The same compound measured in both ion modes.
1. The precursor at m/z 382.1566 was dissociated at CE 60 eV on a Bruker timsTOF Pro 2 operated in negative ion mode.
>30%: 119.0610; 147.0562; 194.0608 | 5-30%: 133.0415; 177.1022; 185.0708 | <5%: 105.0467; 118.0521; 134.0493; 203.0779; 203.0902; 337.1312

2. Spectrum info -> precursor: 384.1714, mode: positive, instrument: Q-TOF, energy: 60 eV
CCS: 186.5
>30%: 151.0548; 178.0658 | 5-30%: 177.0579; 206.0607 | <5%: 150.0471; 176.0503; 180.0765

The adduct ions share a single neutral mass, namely 383.1639 from 382.1566 as [M-H]-, 383.1641 from 384.1714 as [M+H]+.
FORMULA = C24H21N3O2
FRAGMENTS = from the [M+H]+ precursor, 206.0607 C14H8NO+; 178.0658 C13H8N+; 177.0579 C13H7N+; 176.0503 C13H6N+; 151.0548 C12H7+
SMILES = CCC(=O)Nc1ccc(NC(=O)c2ccccc2-c2ccccc2C#N)cc1C
NAME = 2'-cyano-N-(3-methyl-4-propanamidophenyl)-[1,1'-biphenyl]-2-carboxamide
